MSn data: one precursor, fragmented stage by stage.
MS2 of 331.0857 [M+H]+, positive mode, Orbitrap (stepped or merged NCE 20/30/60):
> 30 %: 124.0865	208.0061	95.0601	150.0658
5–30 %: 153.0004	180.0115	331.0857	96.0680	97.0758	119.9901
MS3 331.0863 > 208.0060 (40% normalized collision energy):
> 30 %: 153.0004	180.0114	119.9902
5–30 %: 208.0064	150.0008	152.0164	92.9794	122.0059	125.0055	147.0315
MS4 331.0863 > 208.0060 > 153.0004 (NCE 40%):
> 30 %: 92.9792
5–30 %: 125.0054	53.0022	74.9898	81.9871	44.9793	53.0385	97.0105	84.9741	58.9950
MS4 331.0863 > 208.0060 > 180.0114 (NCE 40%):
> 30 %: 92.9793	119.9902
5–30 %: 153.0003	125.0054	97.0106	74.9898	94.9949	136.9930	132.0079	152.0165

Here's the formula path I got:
C15H15N4O3S+ -(C6H9N3)-> C9H6NO3S+ -(C2HNO)-> C7H5O2S+
C15H15N4O3S+ -(C6H9N3)-> C9H6NO3S+ -(CO)-> C8H6NO2S+
Elemental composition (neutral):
C15H14N4O3S
Report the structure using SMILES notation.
c1c(C(=O)N2Cc3cnn(C)c3C2)[nH]c2cc(C(=O)OC)sc12
